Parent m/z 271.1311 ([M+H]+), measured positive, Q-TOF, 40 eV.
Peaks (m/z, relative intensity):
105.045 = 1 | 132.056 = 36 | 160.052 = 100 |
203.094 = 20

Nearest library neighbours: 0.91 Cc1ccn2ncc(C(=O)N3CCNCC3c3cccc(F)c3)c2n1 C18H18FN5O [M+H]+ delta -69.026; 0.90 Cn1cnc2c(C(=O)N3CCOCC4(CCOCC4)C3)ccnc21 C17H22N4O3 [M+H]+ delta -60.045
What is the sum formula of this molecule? C13H14N6O
Assigned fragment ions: 203.094 C10H11N4O+, 160.052 C8H6N3O+, 132.056 C7H6N3+
In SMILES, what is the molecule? Cn1cnc2cc(C(=O)NCCn3ccnc3)cnc21
Give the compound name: N-[2-(1H-imidazol-1-yl)ethyl]-3-methyl-3H-imidazo[4,5-b]pyridine-6-carboxamide
